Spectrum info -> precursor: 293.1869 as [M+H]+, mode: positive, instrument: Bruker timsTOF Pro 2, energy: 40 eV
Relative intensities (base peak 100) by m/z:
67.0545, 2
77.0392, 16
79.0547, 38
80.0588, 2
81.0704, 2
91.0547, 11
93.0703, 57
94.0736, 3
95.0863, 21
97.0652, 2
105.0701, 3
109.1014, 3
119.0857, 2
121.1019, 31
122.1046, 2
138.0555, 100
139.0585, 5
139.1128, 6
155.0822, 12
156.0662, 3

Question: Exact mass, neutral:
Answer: 292.1787
Question: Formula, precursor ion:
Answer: C16H25N2O3+
Question: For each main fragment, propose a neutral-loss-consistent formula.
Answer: 138.0555 C7H8NO2+; 121.1019 C9H13+; 95.0863 C7H11+; 93.0703 C7H9+; 79.0547 C6H7+
Question: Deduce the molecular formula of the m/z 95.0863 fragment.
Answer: C7H11+
Question: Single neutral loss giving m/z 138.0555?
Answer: C9H17NO
Question: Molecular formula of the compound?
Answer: C16H24N2O3
Question: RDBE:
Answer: 6
Question: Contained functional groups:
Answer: amide
Question: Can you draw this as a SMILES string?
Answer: CC(C)c1cc(C(=O)NC2CCOC23CCCCC3)no1
